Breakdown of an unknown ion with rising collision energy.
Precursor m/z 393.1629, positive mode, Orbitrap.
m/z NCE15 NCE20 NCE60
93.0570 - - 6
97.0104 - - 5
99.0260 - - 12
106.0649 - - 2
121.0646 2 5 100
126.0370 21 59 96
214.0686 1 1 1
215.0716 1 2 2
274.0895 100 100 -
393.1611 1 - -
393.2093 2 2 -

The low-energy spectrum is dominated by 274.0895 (C15H16NO2S+), the high-energy spectrum by 121.0646 (C8H9O+).
Question: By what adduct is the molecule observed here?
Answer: [M+H]+
Question: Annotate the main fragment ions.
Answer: 274.0895 C15H16NO2S+; 126.0370 C6H8NS+; 121.0646 C8H9O+; 99.0260 C5H7S+
Question: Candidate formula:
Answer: C23H24N2O2S
Question: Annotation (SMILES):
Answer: COc1ccc(CC(=O)NCC(c2cccs2)N2CCc3ccccc32)cc1
